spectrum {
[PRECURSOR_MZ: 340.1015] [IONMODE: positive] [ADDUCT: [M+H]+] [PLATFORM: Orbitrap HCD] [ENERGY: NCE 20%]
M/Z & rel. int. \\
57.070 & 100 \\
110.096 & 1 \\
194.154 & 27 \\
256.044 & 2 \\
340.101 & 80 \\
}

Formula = C15H22BrN3O
Smiles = CC(C)(C)C(=O)N1C2CCC1CC(n1cc(Br)cn1)C2
